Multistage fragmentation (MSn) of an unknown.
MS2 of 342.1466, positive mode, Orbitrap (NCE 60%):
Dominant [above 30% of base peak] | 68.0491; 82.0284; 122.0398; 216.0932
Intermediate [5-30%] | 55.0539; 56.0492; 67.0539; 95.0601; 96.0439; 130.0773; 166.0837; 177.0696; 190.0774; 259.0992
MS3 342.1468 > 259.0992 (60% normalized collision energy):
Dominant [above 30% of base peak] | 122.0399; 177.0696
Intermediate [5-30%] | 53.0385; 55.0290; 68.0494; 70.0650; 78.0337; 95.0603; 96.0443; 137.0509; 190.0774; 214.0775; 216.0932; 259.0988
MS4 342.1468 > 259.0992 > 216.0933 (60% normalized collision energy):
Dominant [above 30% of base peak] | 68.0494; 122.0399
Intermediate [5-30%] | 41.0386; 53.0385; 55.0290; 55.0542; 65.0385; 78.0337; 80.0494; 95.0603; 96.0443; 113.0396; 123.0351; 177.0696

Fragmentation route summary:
C16H17FN7O+ -(C3H5N3)-> C13H12FN4O+ -(CHNO)-> C12H11FN3+
ADDUCT: [M+H]+
FORMULA: C16H16FN7O
SMILES: n1nc2n(c1-c1ccc(F)cc1)CC(NC(=O)c1cnnn1C)CC2
